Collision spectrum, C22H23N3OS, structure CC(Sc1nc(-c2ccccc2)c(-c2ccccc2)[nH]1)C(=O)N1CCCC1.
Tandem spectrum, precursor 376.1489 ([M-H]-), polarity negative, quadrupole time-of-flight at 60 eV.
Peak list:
mz,intensity
147.0144,4
148.0237,3
217.0774,63
219.0935,5
248.0406,2
249.0497,100
251.0650,8
Ion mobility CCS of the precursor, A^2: 197.0
